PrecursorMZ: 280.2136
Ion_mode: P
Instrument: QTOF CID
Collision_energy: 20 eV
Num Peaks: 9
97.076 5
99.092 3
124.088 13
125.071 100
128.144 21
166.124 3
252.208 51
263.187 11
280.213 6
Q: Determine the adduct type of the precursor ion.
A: [M+H]+
Q: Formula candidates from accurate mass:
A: C14H25N5O (+1.5 ppm), C11H26FN5O2 (-2.6 ppm), C12H30N3O2P (-4.4 ppm), C13H30ClN3O (-5.1 ppm), C13H29NO5 (+6.3 ppm)
Q: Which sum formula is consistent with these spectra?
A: C14H25N5O
Q: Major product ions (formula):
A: 263.187 C14H23N4O+, 128.144 C8H18N+
Q: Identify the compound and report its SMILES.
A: NCCCn1cc(C(=O)NCCCC2CCCC2)nn1
